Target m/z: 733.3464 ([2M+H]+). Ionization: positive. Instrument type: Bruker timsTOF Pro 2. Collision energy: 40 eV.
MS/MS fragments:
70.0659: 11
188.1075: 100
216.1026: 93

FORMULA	C20H22N4O3
SMILES	NC(=O)Nc1cccc(NC(=O)C2CCCN2C(=O)Cc2ccccc2)c1
